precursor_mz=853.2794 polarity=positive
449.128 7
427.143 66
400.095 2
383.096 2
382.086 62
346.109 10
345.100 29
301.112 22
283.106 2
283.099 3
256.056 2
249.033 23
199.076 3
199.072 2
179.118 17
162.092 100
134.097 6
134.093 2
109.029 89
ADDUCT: [2M+H]+
FORMULA: C21H22N4O4S
RDBE: 13
GROUPS: amide, benzene ring, furan, thiazole
SMILES: Cc1occc1C(=O)Nc1nc(CC(=O)NCc2ccc(C(=O)N(C)C)cc2)cs1
NAME: N-{4-[({[4-(dimethylcarbamoyl)phenyl]methyl}carbamoyl)methyl]-1,3-thiazol-2-yl}-2-methylfuran-3-carboxamide
INSTRUMENT: Bruker timsTOF Pro 2
COLLISION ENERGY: 60 eV
CCS: 280.9
